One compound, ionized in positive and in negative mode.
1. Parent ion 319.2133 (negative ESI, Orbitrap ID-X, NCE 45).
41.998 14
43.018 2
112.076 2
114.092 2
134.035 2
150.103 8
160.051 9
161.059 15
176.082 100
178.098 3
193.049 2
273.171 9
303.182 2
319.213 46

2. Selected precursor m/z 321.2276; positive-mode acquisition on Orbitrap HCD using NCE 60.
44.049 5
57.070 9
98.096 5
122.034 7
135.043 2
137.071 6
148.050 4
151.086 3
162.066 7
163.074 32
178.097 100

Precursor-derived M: 320.2206 from 319.2133 as [M-H]-; 320.2203 from 321.2276 as [M+H]+.
- Which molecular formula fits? C17H28N4O2
- Peak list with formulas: from the [M+H]+ precursor, 178.097 C9H12N3O+, 163.074 C8H9N3O+, 162.066 C8H8N3O+, 122.034 C5H4N3O+, 57.070 C4H9+
- Predicted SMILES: CCOCC1CCCN(C(=O)Nc2cnc(C(C)(C)C)nc2)C1
